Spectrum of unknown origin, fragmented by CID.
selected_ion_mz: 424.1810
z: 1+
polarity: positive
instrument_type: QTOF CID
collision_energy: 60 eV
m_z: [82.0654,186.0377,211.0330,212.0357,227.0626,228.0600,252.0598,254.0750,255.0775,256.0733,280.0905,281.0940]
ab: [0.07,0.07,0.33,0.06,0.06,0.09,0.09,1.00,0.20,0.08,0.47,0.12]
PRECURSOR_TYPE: [M+H]+. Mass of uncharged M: 423.1729. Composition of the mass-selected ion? C22H26N5O2S+. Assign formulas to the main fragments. 280.0905 C16H14N3S+, 254.0750 C14H12N3S+, 252.0598 C14H10N3S+, 228.0600 C12H10N3S+, 211.0330 C12H7N2S+, 82.0654 C5H8N+. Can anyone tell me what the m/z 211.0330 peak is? C12H7N2S+. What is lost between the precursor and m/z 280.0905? C6H12N2O2. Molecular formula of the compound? C22H25N5O2S. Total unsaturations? 13. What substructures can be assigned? amide; tertiary amine; benzene ring; piperazine; morpholine; thiophene; pyrimidine. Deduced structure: C1CN(c2ncnc3sc(-c4ccccc4)cc23)CCN1CC(=O)N1CCOCC1. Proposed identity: 1-(morpholin-4-yl)-2-(4-{6-phenylthieno[2,3-d]pyrimidin-4-yl}piperazin-1-yl)ethan-1-one.
